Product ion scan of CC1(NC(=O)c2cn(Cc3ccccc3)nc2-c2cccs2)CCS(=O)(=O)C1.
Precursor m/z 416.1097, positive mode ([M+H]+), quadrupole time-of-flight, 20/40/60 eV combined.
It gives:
s (> 30 %): [91.054 [C7H7+],267.059 [C15H11N2OS+]]
m (5–30 %): [241.080 [C14H13N2S+],416.110 [C20H22N3O3S2+]]
w (≤ 5 %): [163.033 [C8H7N2S+],269.057]
